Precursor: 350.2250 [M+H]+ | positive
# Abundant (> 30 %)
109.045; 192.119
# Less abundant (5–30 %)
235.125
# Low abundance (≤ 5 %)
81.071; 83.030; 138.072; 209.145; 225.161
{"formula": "C19H28FN3O2", "diagnostic_ions": "109.045 = fluorobenzyl", "name": "1-{1-[(2-fluorophenyl)methyl]piperidin-4-yl}-3-(4-hydroxycyclohexyl)urea", "smiles": "O=C(NC1CCC(O)CC1)NC1CCN(Cc2ccccc2F)CC1", "instrument": "Bruker timsTOF Pro 2", "collision_energy": "40 eV", "ccs": "187.5"}
